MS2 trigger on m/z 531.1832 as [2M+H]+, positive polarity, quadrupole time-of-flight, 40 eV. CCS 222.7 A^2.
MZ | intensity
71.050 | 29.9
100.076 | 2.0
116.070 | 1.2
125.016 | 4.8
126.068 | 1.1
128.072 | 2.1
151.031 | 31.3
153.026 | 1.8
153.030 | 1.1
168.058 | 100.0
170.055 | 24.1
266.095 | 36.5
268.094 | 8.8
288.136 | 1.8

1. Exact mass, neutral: 265.0870
2. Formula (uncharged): C14H16ClNO2
3. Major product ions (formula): 266.095 C14H17ClNO2+; 168.058 C9H11ClN+; 151.031 C9H8Cl+
4. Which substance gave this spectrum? N-[(1R,2S)-2-(3-chlorophenyl)cyclopropyl]oxolane-2-carboxamide
5. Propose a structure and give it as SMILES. O=C(NC1CC1c1cccc(Cl)c1)C1CCCO1
